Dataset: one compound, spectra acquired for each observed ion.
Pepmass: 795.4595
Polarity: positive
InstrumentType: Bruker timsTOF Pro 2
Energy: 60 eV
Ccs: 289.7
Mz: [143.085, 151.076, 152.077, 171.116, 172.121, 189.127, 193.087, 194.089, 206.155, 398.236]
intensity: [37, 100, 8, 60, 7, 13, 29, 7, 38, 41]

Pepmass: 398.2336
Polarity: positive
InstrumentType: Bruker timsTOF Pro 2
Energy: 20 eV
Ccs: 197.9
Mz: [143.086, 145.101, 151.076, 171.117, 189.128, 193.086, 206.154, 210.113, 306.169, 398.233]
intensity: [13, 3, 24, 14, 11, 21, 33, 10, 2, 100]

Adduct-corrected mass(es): 397.2261 from 795.4595 as [2M+H]+, 397.2263 from 398.2336 as [M+H]+.
Formula	C24H31NO4
Fragments	from the [2M+H]+ precursor, 398.236 C24H32NO4+, 206.155 C13H20NO+, 171.116 C13H15+, 151.076 C9H11O2+, 143.085 C11H11+
Smiles	COc1ccc(CCC(=O)NCC2(c3ccc(C)cc3)CCOCC2)cc1OC
